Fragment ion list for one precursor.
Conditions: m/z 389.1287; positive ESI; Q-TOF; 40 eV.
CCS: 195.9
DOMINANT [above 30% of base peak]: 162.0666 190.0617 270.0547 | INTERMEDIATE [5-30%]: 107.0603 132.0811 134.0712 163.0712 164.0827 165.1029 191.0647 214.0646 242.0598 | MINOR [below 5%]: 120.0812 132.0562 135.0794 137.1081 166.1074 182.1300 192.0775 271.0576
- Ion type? [M+H]+
- State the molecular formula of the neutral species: C18H20N4O4S
- Functional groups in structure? amide, sulfonamide, benzene ring, pyrimidine
- Candidate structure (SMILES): c1cccc2c1N(C(=O)Cn1cnc3c(c1=O)CCN(S(C)(=O)=O)C3)CC2
